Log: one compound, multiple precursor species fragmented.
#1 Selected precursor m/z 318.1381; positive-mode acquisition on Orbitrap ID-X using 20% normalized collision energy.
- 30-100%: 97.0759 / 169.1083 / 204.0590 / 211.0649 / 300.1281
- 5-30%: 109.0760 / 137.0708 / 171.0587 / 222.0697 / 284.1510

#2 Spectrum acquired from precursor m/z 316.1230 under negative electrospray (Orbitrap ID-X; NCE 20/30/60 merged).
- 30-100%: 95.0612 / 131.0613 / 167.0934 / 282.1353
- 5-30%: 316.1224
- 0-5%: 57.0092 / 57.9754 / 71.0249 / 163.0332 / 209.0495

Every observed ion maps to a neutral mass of 317.1308 from 318.1381 as [M+H]+; 317.1303 from 316.1230 as [M-H]-.
Question: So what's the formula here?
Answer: C15H19N5OS
Question: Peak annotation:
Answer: from the [M+H]+ precursor, 300.1281 C15H18N5S+, 211.0649 C8H11N4OS+, 204.0590 C10H10N3S+, 169.1083 C7H13N4O+, 97.0759 C5H9N2+
Question: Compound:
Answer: 2-[(3,5-dimethyl-1H-pyrazol-1-yl)acetyl]-N-(3-methylphenyl)hydrazinecarbothioamide
Question: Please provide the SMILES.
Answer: C(C(=O)NNC(=S)Nc1cccc(C)c1)n1nc(C)cc1C
